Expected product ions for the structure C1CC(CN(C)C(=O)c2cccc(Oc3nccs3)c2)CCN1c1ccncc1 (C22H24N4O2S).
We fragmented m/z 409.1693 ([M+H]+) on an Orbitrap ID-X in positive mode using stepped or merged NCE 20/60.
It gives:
69.070 [3] | 79.041 [3] | 107.060 [10] | 108.068 [11] | 116.049 [6] | 120.068 [3] | 121.076 [5] | 133.076 [4] | 147.092 [3] | 148.021 [10] | 161.107 [4] | 175.123 [26] | 176.017 [61] | 194.027 [9] | 204.011 [100] | 409.169 [53]
